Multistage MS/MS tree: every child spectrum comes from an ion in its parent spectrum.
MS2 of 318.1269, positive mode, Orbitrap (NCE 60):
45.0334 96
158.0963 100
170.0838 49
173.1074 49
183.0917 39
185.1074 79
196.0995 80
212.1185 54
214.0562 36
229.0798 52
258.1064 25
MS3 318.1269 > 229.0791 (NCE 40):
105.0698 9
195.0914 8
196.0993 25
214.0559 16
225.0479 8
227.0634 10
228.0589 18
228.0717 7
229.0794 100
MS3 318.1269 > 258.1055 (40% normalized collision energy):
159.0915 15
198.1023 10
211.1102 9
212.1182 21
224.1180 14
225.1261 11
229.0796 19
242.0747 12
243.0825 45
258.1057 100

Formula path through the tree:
C16H20N3O2S+ -(C3H7NO2)-> C13H13N2S+
C16H20N3O2S+ -(C2H4O2)-> C14H16N3S+
{"adduct": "[M+H]+", "formula": "C16H19N3O2S", "smiles": "COCC(=O)Nc1c2c(nn1-c1ccc(C)cc1C)CSC2"}
